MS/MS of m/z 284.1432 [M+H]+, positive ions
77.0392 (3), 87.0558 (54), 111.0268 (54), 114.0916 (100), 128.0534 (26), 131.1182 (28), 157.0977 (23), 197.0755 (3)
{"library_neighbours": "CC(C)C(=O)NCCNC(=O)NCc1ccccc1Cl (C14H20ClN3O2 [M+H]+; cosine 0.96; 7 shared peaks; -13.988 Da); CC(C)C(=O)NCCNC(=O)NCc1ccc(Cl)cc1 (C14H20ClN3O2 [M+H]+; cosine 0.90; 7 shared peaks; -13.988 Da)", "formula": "C13H21N3O2S", "precursor_ion": "C13H22N3O2S+", "fragments": "114.0916 C6H12NO+, 111.0268 C6H7S+, 87.0558 C3H7N2O+", "smiles": "N(CCc1cccs1)C(=O)NCCNC(=O)C(C)C", "name": "2-methyl-N-[2-({[2-(thiophen-2-yl)ethyl]carbamoyl}amino)ethyl]propanamide", "instrument": "Bruker timsTOF Pro 2", "collision_energy": "stepped 20/40/60 eV", "ccs": "165.6"}
